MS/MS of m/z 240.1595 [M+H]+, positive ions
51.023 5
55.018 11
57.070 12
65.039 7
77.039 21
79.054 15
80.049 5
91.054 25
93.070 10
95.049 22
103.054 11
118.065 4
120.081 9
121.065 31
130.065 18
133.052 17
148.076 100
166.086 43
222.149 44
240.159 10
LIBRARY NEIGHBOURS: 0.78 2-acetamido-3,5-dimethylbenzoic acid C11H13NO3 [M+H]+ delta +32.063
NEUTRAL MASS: 239.1521
CANDIDATE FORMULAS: C13H21NO3 (+0.3 ppm), C11H23F2NS (+1.2 ppm), C6H21N7OS (-2.5 ppm), C8H22ClN5O (+3.9 ppm), C7H22N5O2P (+4.6 ppm); 6 CHNOPSFCl formulas within 5 ppm
FORMULA: C13H21NO3
FRAGMENTS: 222.149 C13H20NO2+, 166.086 C9H12NO2+, 148.076 C9H10NO+
NEUTRAL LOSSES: H2O (water) to 222.149
CLASS: Benzyl alcohols
SMILES: CC(C)(C)NCC(O)c1ccc(O)c(CO)c1
NAME: Salbutamol
INSTRUMENT: Orbitrap ID-X, MSn scans merged into one pseudo-MS2
COLLISION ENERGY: NCE 15/20/40/60 merged
